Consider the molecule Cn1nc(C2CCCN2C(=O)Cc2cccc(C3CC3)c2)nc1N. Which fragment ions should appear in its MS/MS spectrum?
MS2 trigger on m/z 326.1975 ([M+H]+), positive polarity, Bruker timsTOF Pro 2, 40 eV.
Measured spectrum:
low abundance (0-5%): 111.067 [C4H7N4+], 115.055 [C9H7+], 116.063 [C9H8+], 139.098 [C6H11N4+], 149.084 [C7H9N4+] | less abundant (5-30%): 91.055 [C7H7+], 95.061, 99.067 [C3H7N4+], 131.086 [C10H11+], 168.125 [C7H14N5+] | abundant (30-100%): 151.098 [C7H11N4+]
Collision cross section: 182.6
